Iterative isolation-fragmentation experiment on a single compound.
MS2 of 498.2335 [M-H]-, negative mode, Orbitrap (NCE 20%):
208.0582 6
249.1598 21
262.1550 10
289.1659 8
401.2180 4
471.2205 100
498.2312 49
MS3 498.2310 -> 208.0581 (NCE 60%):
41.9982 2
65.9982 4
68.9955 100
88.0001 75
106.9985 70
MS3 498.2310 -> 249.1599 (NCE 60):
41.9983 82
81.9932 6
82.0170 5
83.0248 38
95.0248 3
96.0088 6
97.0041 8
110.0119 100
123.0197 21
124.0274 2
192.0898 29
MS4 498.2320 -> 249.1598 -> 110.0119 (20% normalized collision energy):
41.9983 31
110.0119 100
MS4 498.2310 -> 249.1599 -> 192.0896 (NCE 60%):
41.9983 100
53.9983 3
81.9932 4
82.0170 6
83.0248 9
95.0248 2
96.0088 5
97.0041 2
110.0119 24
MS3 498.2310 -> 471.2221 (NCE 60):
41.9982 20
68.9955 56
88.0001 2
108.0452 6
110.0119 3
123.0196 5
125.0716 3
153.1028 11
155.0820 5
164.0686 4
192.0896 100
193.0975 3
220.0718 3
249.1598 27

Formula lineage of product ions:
C23H31F3N5O4- -(C9H10F3N3O2)-> C14H21N2O2- -(C4H9)-> C10H12N2O2-
C23H31F3N5O4- -(CHN)-> C22H30F3N4O4-
Formula: C23H32F3N5O4
Name: Nirmatrelvir
Smiles: CC(C)(C)C(NC(=O)C(F)(F)F)C(=O)N1CC2C(C1C(=O)NC(C#N)CC1CCNC1=O)C2(C)C
